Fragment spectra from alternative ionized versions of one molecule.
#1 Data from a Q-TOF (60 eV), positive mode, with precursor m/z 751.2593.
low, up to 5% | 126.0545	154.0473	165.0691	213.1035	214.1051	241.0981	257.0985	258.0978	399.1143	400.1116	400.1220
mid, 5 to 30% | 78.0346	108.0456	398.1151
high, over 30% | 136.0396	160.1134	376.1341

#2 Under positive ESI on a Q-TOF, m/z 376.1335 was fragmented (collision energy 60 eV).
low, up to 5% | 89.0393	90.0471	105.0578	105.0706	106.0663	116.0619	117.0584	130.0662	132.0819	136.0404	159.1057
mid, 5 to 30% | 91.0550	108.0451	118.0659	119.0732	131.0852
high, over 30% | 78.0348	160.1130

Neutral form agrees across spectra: 375.1260 from 751.2593 as [2M+H]+, 375.1262 from 376.1335 as [M+H]+.
- Give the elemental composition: C18H21N3O4S
- Interpreted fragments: from the [2M+H]+ precursor, 241.0981 C14H13N2O2+, 136.0396 C7H6NO2+, 108.0456 C6H6NO+, 78.0346 C5H4N+
- Top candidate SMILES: COc1cccnc1C(=O)NCc1ccc(S(=O)(=O)N2CCCC2)cc1
